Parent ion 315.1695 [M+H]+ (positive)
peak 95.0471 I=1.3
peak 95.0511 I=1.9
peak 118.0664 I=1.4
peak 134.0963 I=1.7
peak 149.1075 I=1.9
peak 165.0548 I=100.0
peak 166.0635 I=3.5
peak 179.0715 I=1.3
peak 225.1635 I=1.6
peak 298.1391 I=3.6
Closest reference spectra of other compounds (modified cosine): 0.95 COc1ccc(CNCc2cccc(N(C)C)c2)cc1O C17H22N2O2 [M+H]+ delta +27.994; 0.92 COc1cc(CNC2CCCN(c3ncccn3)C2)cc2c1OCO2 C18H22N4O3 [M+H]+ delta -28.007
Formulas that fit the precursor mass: C8H20F2N8O3 (-1.3 ppm), C11H19FN8O2 (+2.3 ppm), C18H22N2O3 (-2.6 ppm), C19H20F2N2 (+8.8 ppm), C12H24F2N2O5 (-9.9 ppm); 33 CHNOPSFCl formulas within 10 ppm
State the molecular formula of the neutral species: C18H22N2O3
What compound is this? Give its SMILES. COc1cc(CNCc2cccc(N(C)C)c2)cc2c1OCO2
Instrument: Bruker timsTOF Pro 2
Energy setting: 20 eV
CCS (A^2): 182.0
